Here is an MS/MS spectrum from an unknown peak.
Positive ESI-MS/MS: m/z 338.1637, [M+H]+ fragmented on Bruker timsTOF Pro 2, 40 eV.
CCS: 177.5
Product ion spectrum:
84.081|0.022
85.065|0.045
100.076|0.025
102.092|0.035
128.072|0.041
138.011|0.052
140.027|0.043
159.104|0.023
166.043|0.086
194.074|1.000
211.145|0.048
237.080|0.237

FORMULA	C17H24ClN3O2
SMILES	O=C(NC1CCCN(c2ccccc2Cl)C1)N1CCCC1CO
